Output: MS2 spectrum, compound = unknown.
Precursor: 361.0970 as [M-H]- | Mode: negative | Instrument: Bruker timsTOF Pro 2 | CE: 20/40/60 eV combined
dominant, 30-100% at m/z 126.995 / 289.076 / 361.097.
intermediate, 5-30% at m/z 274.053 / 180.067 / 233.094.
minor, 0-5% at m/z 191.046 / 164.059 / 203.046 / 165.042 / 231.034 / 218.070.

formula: C18H19ClN2O4
smiles: COc1ccc(NC(C)=O)cc1NC(=O)C(C)Oc1cccc(Cl)c1
name: 2-(3-chlorophenoxy)-N-(5-acetamido-2-methoxyphenyl)propanamide
